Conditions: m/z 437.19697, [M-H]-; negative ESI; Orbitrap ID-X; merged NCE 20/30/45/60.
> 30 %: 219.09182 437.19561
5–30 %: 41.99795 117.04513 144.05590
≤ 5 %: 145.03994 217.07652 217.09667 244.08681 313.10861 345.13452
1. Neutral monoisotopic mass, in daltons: 438.2056
2. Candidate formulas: C16H28F2N6O6 (+0.9 ppm), C17H32F2N6OS2 (-1.1 ppm), C27H26N4O2 (-3.0 ppm), C15H32F2N2O10 (+4.0 ppm); 72 CHNOPSFCl formulas within 5 ppm
3. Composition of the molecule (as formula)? C27H26N4O2
4. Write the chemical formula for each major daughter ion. 219.09182 C15H11N2-, 217.07652 C15H9N2-, 144.05590 C8H6N3-, 117.04513 C7H5N2-, 41.99795 CNO-
5. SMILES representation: c1(CC(NC(=O)c2cn(CCOC)c3ccccc23)c2nc3ccccc3[nH]2)ccccc1
